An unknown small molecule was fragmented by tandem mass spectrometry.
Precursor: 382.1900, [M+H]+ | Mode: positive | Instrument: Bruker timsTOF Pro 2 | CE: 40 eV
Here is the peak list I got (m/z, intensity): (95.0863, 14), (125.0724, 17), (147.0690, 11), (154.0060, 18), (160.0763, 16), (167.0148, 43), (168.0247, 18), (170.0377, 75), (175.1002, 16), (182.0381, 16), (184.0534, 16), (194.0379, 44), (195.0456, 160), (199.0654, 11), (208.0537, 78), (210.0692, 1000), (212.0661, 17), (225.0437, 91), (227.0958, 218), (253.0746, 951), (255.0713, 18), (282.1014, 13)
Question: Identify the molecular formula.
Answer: C19H28ClN3O3
Question: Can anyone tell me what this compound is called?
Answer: 3-[1-(5-chloro-2-methoxyphenyl)pyrrolidin-3-yl]-1-[(2,2-dimethyloxolan-3-yl)methyl]urea
Question: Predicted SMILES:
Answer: COc1ccc(Cl)cc1N1CCC(NC(=O)NCC2CCOC2(C)C)C1
